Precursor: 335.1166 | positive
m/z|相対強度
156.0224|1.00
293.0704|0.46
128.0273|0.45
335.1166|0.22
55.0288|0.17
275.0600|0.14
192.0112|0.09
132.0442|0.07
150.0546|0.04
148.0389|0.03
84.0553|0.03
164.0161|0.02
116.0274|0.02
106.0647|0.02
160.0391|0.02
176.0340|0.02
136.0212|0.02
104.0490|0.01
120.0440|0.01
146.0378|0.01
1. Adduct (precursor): [M+H]+
2. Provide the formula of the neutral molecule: C15H18N4O3S
3. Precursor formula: C15H19N4O3S+
4. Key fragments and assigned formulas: 293.0704 C12H13N4O3S+; 156.0224 C5H6N3OS+; 128.0273 C4H6N3S+
5. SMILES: CC(C)OC(=O)c1cccc(NC(=O)CSc2nncn2C)c1
6. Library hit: isopropyl 3-({[(4-methyl-4H-1,2,4-triazol-3-yl)sulfanyl]acetyl}amino)benzoate
7. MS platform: Orbitrap ID-X
8. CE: NCE 20/30/60 merged
